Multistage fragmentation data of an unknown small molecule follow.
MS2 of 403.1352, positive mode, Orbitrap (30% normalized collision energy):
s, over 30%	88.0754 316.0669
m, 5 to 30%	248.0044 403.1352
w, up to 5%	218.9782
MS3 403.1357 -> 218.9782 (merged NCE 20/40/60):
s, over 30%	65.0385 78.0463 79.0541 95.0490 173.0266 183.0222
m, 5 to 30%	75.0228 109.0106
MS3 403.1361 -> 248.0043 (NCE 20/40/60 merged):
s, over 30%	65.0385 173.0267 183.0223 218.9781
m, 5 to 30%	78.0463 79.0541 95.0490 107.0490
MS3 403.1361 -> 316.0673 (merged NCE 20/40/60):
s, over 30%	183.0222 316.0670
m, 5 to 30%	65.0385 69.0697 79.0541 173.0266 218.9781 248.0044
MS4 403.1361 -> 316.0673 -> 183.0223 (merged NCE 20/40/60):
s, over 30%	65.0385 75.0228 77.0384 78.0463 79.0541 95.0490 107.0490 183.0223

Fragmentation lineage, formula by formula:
C17H27N2O5S2+ -(C10H20N2O)-> C7H7O4S2+
C17H27N2O5S2+ -(C9H17NO)-> C8H10NO4S2+
C17H27N2O5S2+ -(C4H9NO)-> C13H18NO4S2+
1. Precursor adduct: [M+H]+
2. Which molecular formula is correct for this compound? C17H26N2O5S2
3. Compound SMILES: CC1(N2CCOCC2)CCN(S(=O)(=O)c2cccc(S(C)(=O)=O)c2)CC1
